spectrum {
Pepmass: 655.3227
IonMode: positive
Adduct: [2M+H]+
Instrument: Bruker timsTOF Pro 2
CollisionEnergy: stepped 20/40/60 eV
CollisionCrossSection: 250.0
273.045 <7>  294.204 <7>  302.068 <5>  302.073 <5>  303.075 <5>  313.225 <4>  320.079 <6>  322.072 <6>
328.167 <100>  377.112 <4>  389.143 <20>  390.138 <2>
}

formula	C18H21N3O3
smiles	COC(=O)C1CCc2nnc(C3CCOC3c3ccccc3)n2C1
name	methyl 3-[(2S,3R)-2-phenyloxolan-3-yl]-5H,6H,7H,8H-[1,2,4]triazolo[4,3-a]pyridine-6-carboxylate
